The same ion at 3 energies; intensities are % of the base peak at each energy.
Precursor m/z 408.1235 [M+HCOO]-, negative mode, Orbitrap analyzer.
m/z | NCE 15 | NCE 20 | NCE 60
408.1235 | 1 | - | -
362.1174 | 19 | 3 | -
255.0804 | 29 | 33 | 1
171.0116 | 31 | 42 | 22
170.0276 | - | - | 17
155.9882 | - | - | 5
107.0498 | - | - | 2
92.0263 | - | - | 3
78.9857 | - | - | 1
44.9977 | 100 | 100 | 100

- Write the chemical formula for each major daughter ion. 362.1174 C17H20N3O4S-, 171.0116 C7H7O3S-
- Predicted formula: C17H21N3O4S
- Structure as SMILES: CC(N)CC(=O)NCc1cccnc1Oc1cccc(S(C)(=O)=O)c1
